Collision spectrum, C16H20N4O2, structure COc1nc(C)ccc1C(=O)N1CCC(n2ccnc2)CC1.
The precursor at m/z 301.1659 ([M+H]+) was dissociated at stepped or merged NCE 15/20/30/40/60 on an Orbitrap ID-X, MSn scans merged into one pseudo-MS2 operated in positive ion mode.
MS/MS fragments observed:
m/z 301.1661 ... 100 (C16H21N4O2+), 150.0549 ... 93 (C8H8NO2+), 65.0385 ... 28 (C5H5+), 168.0657 ... 23, 92.0494 ... 21 (C6H6N+), 110.0600 ... 17 (C6H8NO+), 233.1286 ... 15 (C13H17N2O2+), 138.0550 ... 14 (C7H8NO2+), 94.0651 ... 10 (C6H8N+), 56.0495 ... 7 (C3H6N+), 53.0386 ... 6 (C4H5+), 69.0447 ... 5 (C3H5N2+), 52.0308 ... 5 (C4H4+), 120.0444 ... 4 (C7H6NO+), 79.0416 ... 3 (C5H5N+), 125.0470 ... 2.
